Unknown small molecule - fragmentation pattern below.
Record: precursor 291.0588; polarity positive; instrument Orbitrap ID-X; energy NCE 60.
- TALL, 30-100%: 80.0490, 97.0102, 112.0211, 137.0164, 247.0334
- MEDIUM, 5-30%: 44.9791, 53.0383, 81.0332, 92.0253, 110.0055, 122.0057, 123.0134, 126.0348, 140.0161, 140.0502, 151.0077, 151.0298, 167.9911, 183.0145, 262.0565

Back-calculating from [M+H]+, 291.0588 - 1.0073 yields a neutral mass of 290.0515 Da.
Got 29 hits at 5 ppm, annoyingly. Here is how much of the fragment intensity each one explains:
C9H12ClFN6S -0.5 ppm, 91%
C7H8F2N8OS +1.9 ppm, 99%
C9H14N4O3S2 +2.7 ppm, 99%
C14H11FN2O2S -3.5 ppm, 100%
C6H13ClF2N6OS -4.4 ppm, 78%
Of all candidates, C14H11FN2O2S explains the product ions best (-3.5 ppm, RDBE 10).
MS2 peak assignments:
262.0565 C13H11FN2OS+, loss of CHO
247.0334 C12H8FN2OS+, loss of C2H4O
151.0077 C7H5NOS+, loss of C7H7FNO
140.0502 C7H7FNO+, loss of C7H5NOS
137.0164 C6H5N2S+, loss of C8H7FO2
126.0348 C6H5FNO+, loss of C8H7NOS
123.0134 C6H5NS+, loss of C8H7FNO2
122.0057 C6H4NS+, loss of C8H8FNO2
92.0253 C6H4O+, loss of C8H8FN2OS
Observed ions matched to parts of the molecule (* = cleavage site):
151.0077 *c1nc(-c2ccoc2)cs1
140.0502 *Nc1ccc(OC)c(F)c1
126.0348 *Nc1ccc(O*)c(F)c1
The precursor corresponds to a C14H11FN2O2S species with structure COc1ccc(Nc2nc(-c3ccoc3)cs2)cc1F.
